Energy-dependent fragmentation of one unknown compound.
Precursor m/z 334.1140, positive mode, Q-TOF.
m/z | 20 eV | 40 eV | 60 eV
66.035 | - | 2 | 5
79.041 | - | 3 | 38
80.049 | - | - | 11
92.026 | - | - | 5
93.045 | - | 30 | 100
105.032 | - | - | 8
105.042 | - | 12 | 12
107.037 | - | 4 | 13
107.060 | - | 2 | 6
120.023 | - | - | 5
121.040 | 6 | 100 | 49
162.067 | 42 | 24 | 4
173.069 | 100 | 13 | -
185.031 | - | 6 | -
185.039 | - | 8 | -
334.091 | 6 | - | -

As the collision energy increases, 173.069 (C8H10N2NaO+) gives way to 93.045 (C5H5N2+) as the dominant ion.
Adduct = [M+Na]+
Formula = C15H16F3N3O
Smiles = CN(C)C(=O)c1ccc(CNc2ccc(C(F)(F)F)cc2)[nH]1
